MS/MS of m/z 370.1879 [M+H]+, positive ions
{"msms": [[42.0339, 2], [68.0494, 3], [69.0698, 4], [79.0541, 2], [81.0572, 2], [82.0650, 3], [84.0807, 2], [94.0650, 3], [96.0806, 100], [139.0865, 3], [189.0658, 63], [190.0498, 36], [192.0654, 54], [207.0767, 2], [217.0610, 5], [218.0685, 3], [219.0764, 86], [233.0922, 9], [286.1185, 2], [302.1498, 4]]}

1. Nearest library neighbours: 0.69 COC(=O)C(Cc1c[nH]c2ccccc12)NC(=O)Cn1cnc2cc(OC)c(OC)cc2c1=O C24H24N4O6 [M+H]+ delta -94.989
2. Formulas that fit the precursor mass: C11H25ClFN9O2 (+0.7 ppm), C19H23N5O3 (+1.4 ppm), C11H24F5N5O3 (+1.9 ppm), C19H31NO2S2 (+2.7 ppm); 26 CHNOPSFCl formulas within 5 ppm
3. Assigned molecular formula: C19H23N5O3
4. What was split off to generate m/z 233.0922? C7H11N3
5. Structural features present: methoxy, tertiary amine, benzene ring, piperidine, imidazole, pyrimidine
6. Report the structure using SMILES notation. COc1cc2nc(CN3CCCC(n4ccnc4)C3)[nH]c(=O)c2cc1OC
7. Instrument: Orbitrap ID-X
8. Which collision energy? NCE 60%
